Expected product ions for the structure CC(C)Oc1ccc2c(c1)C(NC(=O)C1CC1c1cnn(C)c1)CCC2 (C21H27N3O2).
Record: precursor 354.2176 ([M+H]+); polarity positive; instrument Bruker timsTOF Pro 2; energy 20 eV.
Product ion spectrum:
147.081 (999) / 149.071 (187) / 166.098 (910) / 185.096 (23) / 189.128 (584) / 230.118 (33) / 312.171 (161) / 354.218 (147)
CCS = 194.1
